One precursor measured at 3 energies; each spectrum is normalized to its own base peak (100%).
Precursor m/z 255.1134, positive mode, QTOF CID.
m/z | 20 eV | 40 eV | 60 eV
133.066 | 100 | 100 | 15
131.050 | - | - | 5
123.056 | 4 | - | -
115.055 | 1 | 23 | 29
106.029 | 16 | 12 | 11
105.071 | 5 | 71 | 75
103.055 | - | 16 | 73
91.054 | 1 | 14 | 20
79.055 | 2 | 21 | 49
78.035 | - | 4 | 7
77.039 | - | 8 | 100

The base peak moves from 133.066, C9H9O+, at the lowest energy to 77.039, C6H5+, at the highest.
adduct: [M+H]+
fragments: 133.066 C9H9O+, 115.055 C9H7+, 106.029 C6H4NO+, 105.071 C8H9+, 103.055 C8H7+, 91.054 C7H7+, 79.055 C6H7+, 77.039 C6H5+
formula: C15H14N2O2
smiles: N#Cc1ccc(CNC2c3ccccc3CC2O)o1
